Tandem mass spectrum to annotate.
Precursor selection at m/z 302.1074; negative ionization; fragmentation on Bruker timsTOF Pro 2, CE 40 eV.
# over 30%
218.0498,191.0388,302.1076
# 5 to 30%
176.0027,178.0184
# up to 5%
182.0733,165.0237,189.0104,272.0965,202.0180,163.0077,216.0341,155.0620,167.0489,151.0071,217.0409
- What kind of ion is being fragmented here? [M-H]-
- How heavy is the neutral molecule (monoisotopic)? 303.1138
- Can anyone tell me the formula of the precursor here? C16H17ClN3O-
- Label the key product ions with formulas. 218.0498 C11H9ClN3-, 191.0388 C10H8ClN2-, 176.0027 C8H3ClN3-
- Fragment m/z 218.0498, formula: C11H9ClN3-
- Fragment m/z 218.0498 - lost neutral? C5H8O
- Best-fit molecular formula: C16H18ClN3O
- Sum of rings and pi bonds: 9
- Annotated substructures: aniline nitrogen, benzene ring, pyrimidine, aryl chloride
- Known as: 7-chloro-N-({6-oxaspiro[3.4]octan-2-yl}methyl)quinazolin-4-amine
- Elucidated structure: O1CCC2(C1)CC(CNc1ncnc3cc(Cl)ccc13)C2
